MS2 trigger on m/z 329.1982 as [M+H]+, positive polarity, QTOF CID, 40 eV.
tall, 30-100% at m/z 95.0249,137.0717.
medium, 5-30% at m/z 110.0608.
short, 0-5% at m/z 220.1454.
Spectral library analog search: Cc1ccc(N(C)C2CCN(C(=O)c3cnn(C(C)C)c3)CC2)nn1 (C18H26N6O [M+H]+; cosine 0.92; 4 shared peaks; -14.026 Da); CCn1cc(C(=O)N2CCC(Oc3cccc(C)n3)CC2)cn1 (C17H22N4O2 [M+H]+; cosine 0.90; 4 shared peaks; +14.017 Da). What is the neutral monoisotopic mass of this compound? 328.1899. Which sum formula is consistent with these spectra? C18H24N4O2. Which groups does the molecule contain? amide; pyridine; piperidine; pyrazole. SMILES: Cc1cnccc1OC1CCN(C(=O)c2cnn(C(C)C)c2)CC1.
